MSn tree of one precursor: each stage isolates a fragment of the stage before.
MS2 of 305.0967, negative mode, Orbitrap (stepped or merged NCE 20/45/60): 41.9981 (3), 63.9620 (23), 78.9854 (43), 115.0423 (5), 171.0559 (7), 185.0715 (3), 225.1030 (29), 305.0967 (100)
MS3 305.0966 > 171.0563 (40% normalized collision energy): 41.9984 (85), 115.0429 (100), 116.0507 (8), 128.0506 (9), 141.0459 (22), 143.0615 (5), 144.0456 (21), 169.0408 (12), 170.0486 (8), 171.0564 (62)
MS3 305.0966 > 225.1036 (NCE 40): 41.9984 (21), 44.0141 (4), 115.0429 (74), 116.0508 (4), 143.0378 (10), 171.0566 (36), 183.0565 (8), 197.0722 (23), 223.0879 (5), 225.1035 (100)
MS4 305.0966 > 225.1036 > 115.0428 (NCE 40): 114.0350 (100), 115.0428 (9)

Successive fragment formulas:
C15H17N2O3S- -(C5H10O2S)-> C10H7N2O-
C15H17N2O3S- -(CH4O2S)-> C14H13N2O- -(C6H8NO)-> C8H5N-
Question: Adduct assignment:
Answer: [M-H]-
Question: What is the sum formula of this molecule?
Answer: C15H18N2O3S
Question: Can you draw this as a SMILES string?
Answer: CS(=O)(=O)C1CCCN(C(=O)c2ccc3cc[nH]c3c2)C1
